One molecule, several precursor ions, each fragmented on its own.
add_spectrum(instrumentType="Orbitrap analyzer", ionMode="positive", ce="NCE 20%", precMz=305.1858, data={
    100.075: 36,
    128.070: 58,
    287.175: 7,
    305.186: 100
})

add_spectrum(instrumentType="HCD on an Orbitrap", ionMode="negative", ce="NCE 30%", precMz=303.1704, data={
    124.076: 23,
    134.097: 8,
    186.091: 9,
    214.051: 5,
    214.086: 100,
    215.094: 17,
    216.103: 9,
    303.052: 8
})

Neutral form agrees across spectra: 304.1785 from 305.1858 as [M+H]+; 304.1777 from 303.1704 as [M-H]-.
formula	C17H24N2O3
fragments	from the [M-H]- precursor, 216.103 C13H14NO2-; 215.094 C13H13NO2-; 214.086 C13H12NO2-; 186.091 C12H12NO-; 124.076 C7H10NO-
smiles	CCN1CCOC(CC(=O)Nc2ccc(C(C)C)cc2)C1=O
